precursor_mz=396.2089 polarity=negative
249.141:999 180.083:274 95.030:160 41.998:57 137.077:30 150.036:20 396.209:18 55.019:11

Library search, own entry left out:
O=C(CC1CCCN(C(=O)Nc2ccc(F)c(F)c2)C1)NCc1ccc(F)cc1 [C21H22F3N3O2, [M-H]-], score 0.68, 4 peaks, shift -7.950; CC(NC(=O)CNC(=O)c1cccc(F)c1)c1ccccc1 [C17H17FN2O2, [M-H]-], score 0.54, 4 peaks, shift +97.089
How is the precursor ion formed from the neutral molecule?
[M-H]-
Q: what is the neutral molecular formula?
C23H28FN3O2
What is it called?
N3-[(4-FLUOROPHENYL)METHYL]-3-METHYL-N1-(2-PHENYLETHYL)PIPERIDINE-1,3-DICARBOXAMIDE
Identify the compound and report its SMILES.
CC1(C(=O)NCc2ccc(F)cc2)CCCN(C(=O)NCCc2ccccc2)C1
MS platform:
Orbitrap ID-X, MSn scans merged into one pseudo-MS2
Collision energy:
stepped or merged NCE 15/20/40/60
